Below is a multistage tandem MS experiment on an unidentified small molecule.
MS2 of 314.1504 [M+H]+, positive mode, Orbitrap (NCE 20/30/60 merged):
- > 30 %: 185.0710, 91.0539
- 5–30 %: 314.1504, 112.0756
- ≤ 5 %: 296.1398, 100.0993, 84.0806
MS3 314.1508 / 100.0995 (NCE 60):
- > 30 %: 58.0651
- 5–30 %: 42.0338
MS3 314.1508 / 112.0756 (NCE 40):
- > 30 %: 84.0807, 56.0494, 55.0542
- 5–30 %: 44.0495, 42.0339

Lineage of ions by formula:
C17H20N3O3+, minus C11H10N2O2 gives C6H10NO+
{"formula": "C17H19N3O3", "smiles": "C1CC(C(=O)O)CN(C(=O)c2cnn(Cc3ccccc3)c2)C1"}
